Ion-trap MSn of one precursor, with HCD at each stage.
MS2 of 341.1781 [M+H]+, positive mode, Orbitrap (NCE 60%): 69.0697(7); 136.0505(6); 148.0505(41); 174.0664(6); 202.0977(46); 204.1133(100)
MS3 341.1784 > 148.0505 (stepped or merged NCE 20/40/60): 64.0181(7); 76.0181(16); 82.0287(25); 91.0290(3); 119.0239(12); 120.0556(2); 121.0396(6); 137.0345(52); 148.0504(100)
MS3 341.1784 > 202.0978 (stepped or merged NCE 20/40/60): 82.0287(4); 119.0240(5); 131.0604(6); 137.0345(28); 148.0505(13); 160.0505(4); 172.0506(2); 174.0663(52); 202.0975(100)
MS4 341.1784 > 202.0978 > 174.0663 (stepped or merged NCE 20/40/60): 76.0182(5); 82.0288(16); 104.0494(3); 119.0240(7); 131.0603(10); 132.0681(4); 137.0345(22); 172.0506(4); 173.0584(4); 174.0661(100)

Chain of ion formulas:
C16H23F2N4O2+ -(C9H17F2NO)-> C7H6N3O+
C16H23F2N4O2+ -(C5H11F2NO)-> C11H12N3O+ -(C2H4)-> C9H8N3O+
State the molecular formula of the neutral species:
C16H22F2N4O2
Any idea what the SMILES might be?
O=C(Nc1ccc(N2CCCCC2)nc1)N1CCOCC(F)(F)C1
